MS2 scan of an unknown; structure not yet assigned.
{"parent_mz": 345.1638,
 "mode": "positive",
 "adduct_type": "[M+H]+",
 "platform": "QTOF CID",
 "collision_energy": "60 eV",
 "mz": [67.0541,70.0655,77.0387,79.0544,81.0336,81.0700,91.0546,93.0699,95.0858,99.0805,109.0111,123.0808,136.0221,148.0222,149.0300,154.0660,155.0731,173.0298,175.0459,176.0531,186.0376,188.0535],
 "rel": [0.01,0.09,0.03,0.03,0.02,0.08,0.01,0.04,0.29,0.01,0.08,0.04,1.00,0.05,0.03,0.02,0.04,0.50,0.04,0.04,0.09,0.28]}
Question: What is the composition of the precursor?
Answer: C19H25N2O2S+
Question: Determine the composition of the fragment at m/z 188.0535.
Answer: C11H10NS+
Question: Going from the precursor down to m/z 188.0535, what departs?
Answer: C8H15NO2
Question: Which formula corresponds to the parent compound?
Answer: C19H24N2O2S
Question: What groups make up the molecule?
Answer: amide; alcohol; benzene ring; pyrrolidine; thiazole
Question: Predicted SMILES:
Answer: O=C(CC1(O)CCCCC1)N1CCCC1c1nc2ccccc2s1
Question: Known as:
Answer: 1-[2-(1,3-benzothiazol-2-yl)pyrrolidin-1-yl]-2-(1-hydroxycyclohexyl)ethan-1-one
